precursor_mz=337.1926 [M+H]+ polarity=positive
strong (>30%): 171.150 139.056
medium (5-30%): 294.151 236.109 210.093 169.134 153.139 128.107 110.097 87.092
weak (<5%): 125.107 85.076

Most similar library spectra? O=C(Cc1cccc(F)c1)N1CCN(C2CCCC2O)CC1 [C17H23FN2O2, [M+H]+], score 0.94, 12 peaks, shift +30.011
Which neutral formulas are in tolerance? C18H25FN2O3 (+1.2 ppm), C15H26F2N2O4 (-2.2 ppm), C13H29ClN6S (-2.9 ppm), C18H28ClF3 (+6.4 ppm), C15H29FN2O3S (-8.8 ppm); 30 CHNOPSFCl formulas within 10 ppm
Best-fit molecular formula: C18H25FN2O3
Canonical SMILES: COc1ccc(CC(=O)N2CCN(C3CCCC3O)CC2)cc1F
Which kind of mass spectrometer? Bruker timsTOF Pro 2
Collision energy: 40 eV
Collision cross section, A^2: 174.6
